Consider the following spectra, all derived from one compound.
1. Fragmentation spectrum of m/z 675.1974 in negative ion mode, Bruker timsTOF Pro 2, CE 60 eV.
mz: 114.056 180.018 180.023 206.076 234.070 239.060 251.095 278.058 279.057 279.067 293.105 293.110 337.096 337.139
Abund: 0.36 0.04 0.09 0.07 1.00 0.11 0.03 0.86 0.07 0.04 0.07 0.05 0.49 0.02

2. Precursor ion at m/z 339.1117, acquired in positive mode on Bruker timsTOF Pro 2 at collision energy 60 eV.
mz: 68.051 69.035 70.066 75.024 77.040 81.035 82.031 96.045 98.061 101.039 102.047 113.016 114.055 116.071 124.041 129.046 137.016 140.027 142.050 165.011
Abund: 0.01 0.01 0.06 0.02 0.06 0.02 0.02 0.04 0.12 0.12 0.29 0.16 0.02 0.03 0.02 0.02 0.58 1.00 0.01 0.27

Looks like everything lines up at 338.1023 from 675.1974 as [2M-H]-; 338.1044 from 339.1117 as [M+H]+ neutral.
- Which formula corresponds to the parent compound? C16H19ClN2O4
- Product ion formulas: from the [2M-H]- precursor, 337.096 C16H18ClN2O4-, 278.058 C14H13ClNO3-, 239.060 C11H12ClN2O2-, 234.070 C13H13ClNO-, 114.056 C5H8NO2-
- Putative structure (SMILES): CC(=O)NC(CC(=O)N1CCC(C(=O)O)C1)c1ccc(Cl)cc1
